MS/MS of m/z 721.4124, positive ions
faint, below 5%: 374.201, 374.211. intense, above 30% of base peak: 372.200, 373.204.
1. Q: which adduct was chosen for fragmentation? [2M+Na]+
2. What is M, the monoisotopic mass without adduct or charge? 349.2114
3. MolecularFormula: C17H27N5O3
4. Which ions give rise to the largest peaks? 372.200 C17H27N5NaO3+
5. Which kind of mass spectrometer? Bruker timsTOF Pro 2
6. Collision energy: 40 eV
7. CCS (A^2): 261.3
